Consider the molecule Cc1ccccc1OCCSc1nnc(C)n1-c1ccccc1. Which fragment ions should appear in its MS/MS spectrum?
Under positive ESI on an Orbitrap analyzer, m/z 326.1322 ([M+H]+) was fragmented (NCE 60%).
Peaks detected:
42.0336 18
79.0537 7
83.0599 8
91.0538 58
93.0568 6
97.0102 9
105.0695 7
107.0487 7
107.0851 13
109.0102 7
109.0643 7
115.0539 10
118.0647 13
133.0757 6
135.0801 8
149.0165 45
190.0433 100
191.0512 12
192.0590 54
218.0749 23
